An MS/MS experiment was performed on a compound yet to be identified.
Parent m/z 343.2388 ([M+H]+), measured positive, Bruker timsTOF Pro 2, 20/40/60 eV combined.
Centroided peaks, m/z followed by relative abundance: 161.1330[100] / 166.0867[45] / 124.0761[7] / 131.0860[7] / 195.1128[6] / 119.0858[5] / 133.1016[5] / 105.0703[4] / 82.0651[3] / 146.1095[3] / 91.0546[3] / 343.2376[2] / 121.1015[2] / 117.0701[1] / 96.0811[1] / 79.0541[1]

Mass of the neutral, [M+H]+ basis: 343.2388 - 1.0073 = 342.2315 Da
There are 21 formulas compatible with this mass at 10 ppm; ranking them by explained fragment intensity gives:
C21H30N2O2 +2.3 ppm, 97%
C18H31FN2O3 -1.0 ppm, 93%
C18H34N2O2S -7.5 ppm, 93%
C14H27FN8O +6.8 ppm, 74%
C14H30N8S +0.3 ppm, 70%
Fragment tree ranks C21H30N2O2 first (+2.3 ppm, RDBE 8).
Consistent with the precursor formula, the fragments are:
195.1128 C10H15N2O2+, loss of C11H16
166.0867 C9H12NO2+, loss of C12H19N
161.1330 C12H17+, loss of C9H14N2O2
146.1095 C11H14+, loss of C10H17N2O2
133.1016 C10H13+, loss of C11H18N2O2
131.0860 C10H11+, loss of C11H20N2O2
124.0761 C7H10NO+, loss of C14H21NO
82.0651 C5H8N+, loss of C16H23NO2
Cleavage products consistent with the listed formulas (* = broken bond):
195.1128 *CNC(=O)CC(C)c1c(C)noc1C
166.0867 *C(=O)CC(C)c1c(C)noc1C
161.1330 *Cc1c(C)c(C)c(C)c(C)c1C
146.1095 *c1c(C)c(C)c(C)c(C)c1C
So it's Cc1noc(C)c1C(C)CC(=O)NCc1c(C)c(C)c(C)c(C)c1C, which fits C21H30N2O2.
